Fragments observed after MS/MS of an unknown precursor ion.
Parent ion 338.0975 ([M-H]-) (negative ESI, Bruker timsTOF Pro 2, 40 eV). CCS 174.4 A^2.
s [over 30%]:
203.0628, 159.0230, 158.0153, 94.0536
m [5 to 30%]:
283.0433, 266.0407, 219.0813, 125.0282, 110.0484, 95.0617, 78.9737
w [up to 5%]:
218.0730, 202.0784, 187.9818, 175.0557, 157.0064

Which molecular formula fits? C15H18FN3O3S. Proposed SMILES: O=S(=O)(Nc1cc(F)ccc1OCC1CC1)c1c(C)n[nH]c1C. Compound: N-[2-(cyclopropylmethoxy)-5-fluorophenyl]-3,5-dimethyl-1H-pyrazole-4-sulfonamide.
